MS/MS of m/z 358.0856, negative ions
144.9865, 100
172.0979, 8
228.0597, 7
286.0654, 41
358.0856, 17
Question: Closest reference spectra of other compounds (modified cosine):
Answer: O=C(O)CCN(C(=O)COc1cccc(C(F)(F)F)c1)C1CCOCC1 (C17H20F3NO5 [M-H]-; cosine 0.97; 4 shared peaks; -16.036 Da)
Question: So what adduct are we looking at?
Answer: [M-H]-
Question: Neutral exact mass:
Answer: 359.0936
Question: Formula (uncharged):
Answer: C16H19ClFNO5
Question: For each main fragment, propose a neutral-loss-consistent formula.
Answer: 286.0654 C13H14ClFNO3-, 172.0979 C8H14NO3-, 144.9865 C6H3ClFO-
Question: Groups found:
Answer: carboxylic acid; amide; benzene ring; aryl fluoride; aryl chloride
Question: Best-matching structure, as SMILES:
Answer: O=C(O)CCN(C(=O)COc1ccc(F)c(Cl)c1)C1CCOCC1
Question: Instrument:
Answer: Bruker timsTOF Pro 2
Question: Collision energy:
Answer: 20 eV
Question: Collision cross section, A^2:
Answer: 193.2
